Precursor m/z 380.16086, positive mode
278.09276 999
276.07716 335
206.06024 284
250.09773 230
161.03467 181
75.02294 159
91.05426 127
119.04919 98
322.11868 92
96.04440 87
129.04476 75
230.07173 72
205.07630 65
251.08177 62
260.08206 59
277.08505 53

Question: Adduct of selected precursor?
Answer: [M+H]+
Question: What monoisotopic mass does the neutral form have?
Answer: 379.1532
Question: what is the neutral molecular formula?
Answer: C21H21N3O4
Question: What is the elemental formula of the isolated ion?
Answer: C21H22N3O4+
Question: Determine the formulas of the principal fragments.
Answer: 322.11868 C18H16N3O3+, 278.09276 C16H12N3O2+, 276.07716 C16H10N3O2+, 250.09773 C15H12N3O+, 75.02294 C6H3+
Question: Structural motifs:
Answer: alcohol; methoxy; aniline nitrogen; benzene ring; pyrimidine; alkyne
Question: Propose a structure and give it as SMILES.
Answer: O(C)CCOc1cc2ncnc(Nc3cccc(C#C)c3)c2cc1OCCO
Question: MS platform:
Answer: Orbitrap ID-X, MSn scans merged into one pseudo-MS2
Question: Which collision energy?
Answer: merged NCE 20/40/45/60
